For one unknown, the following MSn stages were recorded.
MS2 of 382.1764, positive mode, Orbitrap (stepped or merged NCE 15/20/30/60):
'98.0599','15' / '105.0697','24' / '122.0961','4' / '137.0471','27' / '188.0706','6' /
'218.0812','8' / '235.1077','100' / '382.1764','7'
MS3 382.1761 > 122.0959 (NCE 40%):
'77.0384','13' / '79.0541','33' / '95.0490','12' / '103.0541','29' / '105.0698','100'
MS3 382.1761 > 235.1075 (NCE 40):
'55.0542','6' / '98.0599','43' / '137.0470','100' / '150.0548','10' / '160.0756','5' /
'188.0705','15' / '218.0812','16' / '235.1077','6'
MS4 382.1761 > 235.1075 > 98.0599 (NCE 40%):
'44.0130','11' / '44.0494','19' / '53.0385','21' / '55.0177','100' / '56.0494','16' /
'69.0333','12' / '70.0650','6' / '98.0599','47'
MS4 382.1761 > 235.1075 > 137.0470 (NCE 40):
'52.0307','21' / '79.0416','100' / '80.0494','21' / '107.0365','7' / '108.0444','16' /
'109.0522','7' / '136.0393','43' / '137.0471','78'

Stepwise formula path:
C21H24N3O4+ -(C13H12N2O4)-> C8H12N+
C21H24N3O4+ -(C9H9NO)-> C12H15N2O3+ -(C7H7NO2)-> C5H8NO+
C21H24N3O4+ -(C9H9NO)-> C12H15N2O3+ -(C5H8NO)-> C7H7NO2+
Which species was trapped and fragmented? [M+H]+. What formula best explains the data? C21H23N3O4. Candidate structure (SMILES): O=C(NCCc1ccccc1)NCC1CC(=O)N(c2ccc3c(c2)OCO3)C1.
